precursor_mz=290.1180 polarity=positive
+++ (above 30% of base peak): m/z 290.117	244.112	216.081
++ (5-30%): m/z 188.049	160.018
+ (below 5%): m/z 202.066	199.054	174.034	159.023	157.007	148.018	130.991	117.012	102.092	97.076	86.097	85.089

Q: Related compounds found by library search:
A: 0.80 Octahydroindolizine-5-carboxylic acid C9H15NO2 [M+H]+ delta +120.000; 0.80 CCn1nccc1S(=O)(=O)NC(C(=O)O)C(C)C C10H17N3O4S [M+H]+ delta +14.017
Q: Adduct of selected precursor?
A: [M+H]+
Q: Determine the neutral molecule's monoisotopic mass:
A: 289.1096
Q: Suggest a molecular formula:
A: C11H19N3O4S
Q: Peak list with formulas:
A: 244.112 C10H18N3O2S+; 216.081 C8H14N3O2S+; 188.049 C6H10N3O2S+; 174.034 C5H8N3O2S+; 160.018 C4H6N3O2S+; 159.023 C5H7N2O2S+; 117.012 C3H5N2OS+
Q: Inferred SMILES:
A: CCn1nccc1S(=O)(=O)NC(CC(C)C)C(=O)O
Q: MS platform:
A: Bruker timsTOF Pro 2
Q: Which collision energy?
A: 20 eV
Q: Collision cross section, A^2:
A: 164.6
